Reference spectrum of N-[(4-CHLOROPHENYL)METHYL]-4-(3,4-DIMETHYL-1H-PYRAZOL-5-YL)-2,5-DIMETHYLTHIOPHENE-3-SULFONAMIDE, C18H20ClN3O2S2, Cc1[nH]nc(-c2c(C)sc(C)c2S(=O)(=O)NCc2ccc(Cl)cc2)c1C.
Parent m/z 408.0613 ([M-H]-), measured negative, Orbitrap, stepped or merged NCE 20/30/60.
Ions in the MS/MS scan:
205.0789	100
269.0404	50
64.9695	17
201.9720	11
190.0556	10
408.0589	9
171.0915	9
159.0916	4
